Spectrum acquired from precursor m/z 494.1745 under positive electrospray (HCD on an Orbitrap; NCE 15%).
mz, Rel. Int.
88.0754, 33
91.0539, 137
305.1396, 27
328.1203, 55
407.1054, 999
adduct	[M+H]+
formula	C26H27N3O5S
smiles	N1(C(=O)c2ccccc2NC(=O)c2ccccc2N(Cc2ccccc2)S(C)(=O)=O)CCOCC1
